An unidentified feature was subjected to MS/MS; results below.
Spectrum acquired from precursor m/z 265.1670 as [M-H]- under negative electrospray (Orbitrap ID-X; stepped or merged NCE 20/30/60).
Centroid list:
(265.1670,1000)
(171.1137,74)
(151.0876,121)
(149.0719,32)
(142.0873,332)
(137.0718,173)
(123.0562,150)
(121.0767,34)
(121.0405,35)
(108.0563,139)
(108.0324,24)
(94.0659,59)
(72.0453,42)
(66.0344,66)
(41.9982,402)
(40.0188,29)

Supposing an [M-H]- ion, M works out to 265.1670 + 1.0073 = 266.1743 Da.
3 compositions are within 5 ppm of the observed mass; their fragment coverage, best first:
C13H22N4O2 0.0 ppm, 100%
C10H23FN4O3 -4.3 ppm, 51%
C8H23ClN8 +3.2 ppm, 11%
Final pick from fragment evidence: C13H22N4O2, at 0.0 ppm, RDBE 5.
Fragment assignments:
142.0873 C7H12NO2-, loss of C6H9N3
108.0563 C5H6N3-, loss of C8H15NO2
94.0659 C6H8N-, loss of C7H13N3O2
66.0344 C4H4N-, loss of C9H17N3O2
41.9982 CNO-, loss of C12H21N3O; cyanate
These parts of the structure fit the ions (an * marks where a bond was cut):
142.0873 *C(=O)NCC(O)CC(C)C
108.0563 *n1cc(C2CC2)nn1
Solution: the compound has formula C13H22N4O2 and SMILES C(NC(=O)Cn1cc(C2CC2)nn1)C(O)CC(C)C.
